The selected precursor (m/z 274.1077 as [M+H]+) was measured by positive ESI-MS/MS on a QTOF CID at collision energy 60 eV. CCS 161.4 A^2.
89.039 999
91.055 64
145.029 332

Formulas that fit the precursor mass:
C15H15NO4 (+1.2 ppm), C12H16FNO5 (-3.0 ppm), C10H16ClN5O2 (+4.3 ppm), C13H20FNS2 (-6.2 ppm); 24 CHNOPSFCl formulas within 10 ppm
Predicted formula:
C15H15NO4
Identify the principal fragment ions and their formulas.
145.029 C9H5O2+, 91.055 C7H7+, 89.039 C7H5+
Translate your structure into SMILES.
O=C(NC1CCC(C(=O)O)C1)c1cc2ccccc2o1
